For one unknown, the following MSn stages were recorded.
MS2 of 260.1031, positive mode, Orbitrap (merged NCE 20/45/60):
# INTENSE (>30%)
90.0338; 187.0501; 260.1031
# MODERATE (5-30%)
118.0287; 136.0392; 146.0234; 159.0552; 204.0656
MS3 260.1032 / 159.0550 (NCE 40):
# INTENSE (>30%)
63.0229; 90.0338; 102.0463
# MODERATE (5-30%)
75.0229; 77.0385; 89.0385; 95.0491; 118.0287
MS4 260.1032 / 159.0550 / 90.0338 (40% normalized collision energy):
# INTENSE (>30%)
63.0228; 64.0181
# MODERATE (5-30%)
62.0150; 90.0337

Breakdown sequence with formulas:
C13H14N3O3+, minus C4H7NO2 gives C9H7N2O+, minus C3H3NO gives C6H4N+
{"adduct": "[M+H]+", "formula": "C13H13N3O3", "smiles": "Cc1nnc(-c2cccc(C(=O)N3CC(O)C3)c2)o1"}
